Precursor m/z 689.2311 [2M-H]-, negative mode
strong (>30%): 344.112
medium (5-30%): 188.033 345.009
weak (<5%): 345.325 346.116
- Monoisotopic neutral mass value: 345.1188
- What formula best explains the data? C16H18F3NO4
- double_bond_equivalents: 7
- Structure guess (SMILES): O=C(NCC(C(=O)O)C1CCOCC1)c1ccccc1C(F)(F)F
- Instrument: Bruker timsTOF Pro 2
- Collision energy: 40 eV
- CCS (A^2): 242.9
